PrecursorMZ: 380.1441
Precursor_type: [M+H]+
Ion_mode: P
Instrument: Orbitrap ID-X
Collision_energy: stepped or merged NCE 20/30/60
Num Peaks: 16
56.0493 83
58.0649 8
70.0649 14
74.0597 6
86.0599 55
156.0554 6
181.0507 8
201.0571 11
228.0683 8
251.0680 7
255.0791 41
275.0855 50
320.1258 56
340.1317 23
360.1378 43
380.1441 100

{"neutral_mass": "379.1368", "formula": "C16H16F3N7O", "fragments": "360.1378 C16H16F2N7O+; 340.1317 C16H15FN7O+; 320.1258 C16H14N7O+; 275.0855 C12H9F2N6+; 255.0791 C12H8FN6+; 86.0599 C4H8NO+; 70.0649 C4H8N+; 56.0493 C3H6N+", "smiles": "N#Cc1cnc(Nc2cc(NCC3CNCCO3)c(C(F)(F)F)cn2)cn1"}
